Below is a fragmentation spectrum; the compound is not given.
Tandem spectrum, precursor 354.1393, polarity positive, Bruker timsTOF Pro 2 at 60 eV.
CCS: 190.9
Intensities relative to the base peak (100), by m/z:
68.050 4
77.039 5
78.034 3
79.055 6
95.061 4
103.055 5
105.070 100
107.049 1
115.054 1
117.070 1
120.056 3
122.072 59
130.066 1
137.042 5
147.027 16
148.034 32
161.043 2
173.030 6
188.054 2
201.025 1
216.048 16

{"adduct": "[M+H]+", "formula": "C18H19N5OS", "smiles": "Cc1ccc(Cc2nc(C(=O)NC3CCCn4ncnc43)cs2)cc1"}
